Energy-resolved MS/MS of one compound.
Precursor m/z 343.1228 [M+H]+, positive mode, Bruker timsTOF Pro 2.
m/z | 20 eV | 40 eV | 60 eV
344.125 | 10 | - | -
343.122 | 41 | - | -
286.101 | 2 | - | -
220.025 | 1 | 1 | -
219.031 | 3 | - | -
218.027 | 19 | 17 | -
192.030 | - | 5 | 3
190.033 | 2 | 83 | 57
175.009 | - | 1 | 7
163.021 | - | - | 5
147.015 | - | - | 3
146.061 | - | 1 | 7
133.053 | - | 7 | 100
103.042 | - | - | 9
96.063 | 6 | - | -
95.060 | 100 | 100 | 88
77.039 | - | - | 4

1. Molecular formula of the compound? C17H18N4O2S
2. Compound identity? 2-(4-methoxyphenyl)-N-methyl-N-[(1-methyl-1H-imidazol-2-yl)methyl]-1,3-thiazole-5-carboxamide
3. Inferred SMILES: COc1ccc(-c2ncc(C(=O)N(C)Cc3nccn3C)s2)cc1
